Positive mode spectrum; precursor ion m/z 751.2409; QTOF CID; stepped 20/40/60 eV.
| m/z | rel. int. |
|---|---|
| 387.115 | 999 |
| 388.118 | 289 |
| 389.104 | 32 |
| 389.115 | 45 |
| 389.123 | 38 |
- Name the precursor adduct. [2M+Na]+
- Elemental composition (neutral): C21H20N2O2S
